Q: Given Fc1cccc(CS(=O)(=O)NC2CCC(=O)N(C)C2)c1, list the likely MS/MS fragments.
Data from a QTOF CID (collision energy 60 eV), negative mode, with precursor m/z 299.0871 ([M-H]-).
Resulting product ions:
# over 30%
157.007 [C5H5N2O2S-]
# 5 to 30%
63.963 [O2S-] 109.040 [C5H5N2O-]
# up to 5%
94.029 [C5H4NO-] 97.039 [C4H5N2O-]
CCS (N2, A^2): 177.9
